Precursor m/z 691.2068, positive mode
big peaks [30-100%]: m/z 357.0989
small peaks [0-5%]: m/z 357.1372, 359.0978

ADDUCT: [2M+Na]+
NEUTRAL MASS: 334.1084
FORMULA: C17H19ClN2O3
INSTRUMENT: Bruker timsTOF Pro 2
COLLISION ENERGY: 60 eV
CCS: 269.4
